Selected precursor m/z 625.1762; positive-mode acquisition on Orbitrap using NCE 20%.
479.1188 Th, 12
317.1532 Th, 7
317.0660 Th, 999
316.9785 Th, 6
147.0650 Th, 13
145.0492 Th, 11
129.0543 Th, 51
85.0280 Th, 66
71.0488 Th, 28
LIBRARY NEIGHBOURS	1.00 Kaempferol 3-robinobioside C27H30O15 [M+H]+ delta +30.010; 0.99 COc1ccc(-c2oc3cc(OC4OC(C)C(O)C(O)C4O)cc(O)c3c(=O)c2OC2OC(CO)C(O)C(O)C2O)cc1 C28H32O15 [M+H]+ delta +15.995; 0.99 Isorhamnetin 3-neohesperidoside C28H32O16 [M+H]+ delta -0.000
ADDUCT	[M+H]+
CANDIDATE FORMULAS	C28H32O16 (-0.2 ppm), C25H24N10O10 (+2.0 ppm), C22H34ClN6O11P (-3.6 ppm), C16H29F5N6O14 (+4.4 ppm); 522 CHNOPSFCl formulas within 5 ppm
FORMULA	C28H32O16
FRAGMENTS	317.0660 C16H13O7+; 129.0543 C6H9O3+; 85.0280 C4H5O2+
CLASS	Flavonoids / Flavonoid glycosides
NP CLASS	Shikimates and Phenylpropanoids / Flavonoids / Flavonols
SMILES	COc1cc(-c2oc3cc(O)cc(O)c3c(=O)c2OC2OC(COC3OC(C)C(O)C(O)C3O)C(O)C(O)C2O)ccc1O
